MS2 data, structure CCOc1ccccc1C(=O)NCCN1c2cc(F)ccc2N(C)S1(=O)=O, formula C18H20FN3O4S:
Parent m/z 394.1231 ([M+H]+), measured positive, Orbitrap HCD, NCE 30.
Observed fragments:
Large (above 30% of base peak): 121.0646 [C8H9O+],149.0596 [C9H9O2+]. Medium (5-30%): 165.0823 [C9H10FN2+]. Small (below 5%): 131.0489 [C9H7O+].
